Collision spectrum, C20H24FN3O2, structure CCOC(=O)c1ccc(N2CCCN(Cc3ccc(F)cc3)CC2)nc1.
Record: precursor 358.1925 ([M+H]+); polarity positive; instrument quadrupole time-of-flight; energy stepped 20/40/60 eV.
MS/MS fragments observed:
peak 109.0454 / 1000
peak 358.1933 / 633
peak 207.1137 / 486
peak 179.0823 / 385
peak 151.0509 / 278
peak 166.1034 / 152
peak 83.0301 / 69
peak 165.0668 / 42
peak 235.1454 / 40
peak 195.1136 / 33
peak 164.0881 / 31
peak 221.1293 / 28
peak 248.1402 / 28
peak 122.0245 / 26
peak 133.0404 / 24
peak 191.0824 / 22
peak 193.0982 / 21
Ion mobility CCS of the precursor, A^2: 185.0
